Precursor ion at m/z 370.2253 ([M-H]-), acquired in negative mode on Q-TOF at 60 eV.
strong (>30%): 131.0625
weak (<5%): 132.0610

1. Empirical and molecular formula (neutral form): C20H29N5O2
2. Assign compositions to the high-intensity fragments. 131.0625 C8H7N2-
3. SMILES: Cc1ccn2c(C(=O)NC3CCC(CNC(=O)CCN(C)C)C3)cnc2c1
